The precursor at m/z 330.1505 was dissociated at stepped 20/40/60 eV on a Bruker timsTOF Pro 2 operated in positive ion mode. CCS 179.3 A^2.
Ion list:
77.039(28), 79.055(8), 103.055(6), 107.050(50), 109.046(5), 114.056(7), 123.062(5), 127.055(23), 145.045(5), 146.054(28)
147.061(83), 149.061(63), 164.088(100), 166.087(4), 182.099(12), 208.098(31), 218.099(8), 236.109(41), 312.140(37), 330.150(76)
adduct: [M+H]+
formula: C19H20FNO3
smiles: O=C(CCOc1ccccc1)N1CC(O)CC1c1cccc(F)c1
